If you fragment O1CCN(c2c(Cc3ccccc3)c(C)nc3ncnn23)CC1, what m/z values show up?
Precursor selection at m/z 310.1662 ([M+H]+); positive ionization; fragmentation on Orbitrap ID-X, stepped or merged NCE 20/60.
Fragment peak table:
```text
- 310.166/100 "C17H20N5O+"
- 91.054/12 "C7H7+"
- 109.050/9
- 85.051/4
- 154.065/4
- 266.140/3 "C15H16N5+"
```
